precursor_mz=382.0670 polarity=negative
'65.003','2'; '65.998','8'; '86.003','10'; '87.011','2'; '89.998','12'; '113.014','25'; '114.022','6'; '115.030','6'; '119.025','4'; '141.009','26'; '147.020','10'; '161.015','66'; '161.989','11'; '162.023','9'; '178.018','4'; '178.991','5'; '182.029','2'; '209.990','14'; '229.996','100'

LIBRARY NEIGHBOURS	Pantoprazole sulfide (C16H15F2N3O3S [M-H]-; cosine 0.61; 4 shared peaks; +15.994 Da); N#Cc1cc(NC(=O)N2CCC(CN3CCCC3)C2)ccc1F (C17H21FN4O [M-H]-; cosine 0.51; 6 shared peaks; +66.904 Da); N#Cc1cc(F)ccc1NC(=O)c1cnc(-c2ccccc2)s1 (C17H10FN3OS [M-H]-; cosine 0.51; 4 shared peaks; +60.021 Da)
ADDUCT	[M-H]-
FORMULA	C16H15F2N3O4S
CLASS	Organoheterocyclic compounds > Benzimidazoles > Sulfinylbenzimidazoles
SMILES	COc1ccnc(C[S+]([O-])c2nc3ccc(OC(F)F)cc3[nH]2)c1OC
NAME	pantoprazole
INSTRUMENT	Orbitrap ID-X, MSn scans merged into one pseudo-MS2
COLLISION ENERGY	NCE 15/20/40/60 merged
